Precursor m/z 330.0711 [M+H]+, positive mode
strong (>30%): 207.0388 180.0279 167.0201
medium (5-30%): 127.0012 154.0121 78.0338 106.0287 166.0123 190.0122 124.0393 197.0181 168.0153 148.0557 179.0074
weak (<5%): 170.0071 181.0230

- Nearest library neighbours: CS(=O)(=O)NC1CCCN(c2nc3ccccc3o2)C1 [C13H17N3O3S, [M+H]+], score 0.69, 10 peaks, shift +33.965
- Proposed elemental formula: C16H12FN3O2S
- Interpreted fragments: 207.0388 C10H8FN2S+, 180.0279 C9H7FNS+, 154.0121 C7H5FNS+, 106.0287 C6H4NO+, 78.0338 C5H4N+
- Candidate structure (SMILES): C1C(OC(=O)c2cccnc2)CN1c1nc2ccc(F)cc2s1
- MS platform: Orbitrap ID-X
- CE: NCE 60%
